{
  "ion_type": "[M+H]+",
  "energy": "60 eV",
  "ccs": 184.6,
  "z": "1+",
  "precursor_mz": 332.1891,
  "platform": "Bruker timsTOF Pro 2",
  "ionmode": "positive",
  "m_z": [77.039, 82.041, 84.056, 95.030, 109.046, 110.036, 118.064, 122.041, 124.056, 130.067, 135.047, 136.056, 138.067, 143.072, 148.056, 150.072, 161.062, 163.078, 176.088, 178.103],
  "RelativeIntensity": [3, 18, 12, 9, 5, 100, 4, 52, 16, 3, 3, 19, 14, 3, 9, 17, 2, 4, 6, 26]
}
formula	C17H22FN5O
name	3-(1-ethyl-1H-pyrazol-5-yl)-1-[1-(2-fluorophenyl)piperidin-3-yl]urea
smiles	CCn1nccc1NC(=O)NC1CCCN(c2ccccc2F)C1
